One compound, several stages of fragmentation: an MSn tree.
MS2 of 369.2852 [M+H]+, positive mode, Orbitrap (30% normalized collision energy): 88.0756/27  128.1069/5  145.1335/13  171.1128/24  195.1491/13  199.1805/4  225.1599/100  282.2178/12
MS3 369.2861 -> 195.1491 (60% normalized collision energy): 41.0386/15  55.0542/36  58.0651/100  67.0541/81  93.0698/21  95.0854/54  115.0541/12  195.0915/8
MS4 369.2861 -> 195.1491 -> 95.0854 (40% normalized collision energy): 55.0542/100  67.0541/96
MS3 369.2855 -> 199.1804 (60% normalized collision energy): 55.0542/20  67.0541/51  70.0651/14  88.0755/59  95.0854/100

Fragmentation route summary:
C19H37N4O3+ -(C8H18N2O2)-> C11H19N2O+ -(C4H8N2O)-> C7H11+
C19H37N4O3+ -(C8H14N2O2)-> C11H23N2O+
1. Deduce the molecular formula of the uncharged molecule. C19H36N4O3
2. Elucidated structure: C(=O)(NCC(C)N1CCOCC1)NCC1(N2CCOCC2)CCCCC1
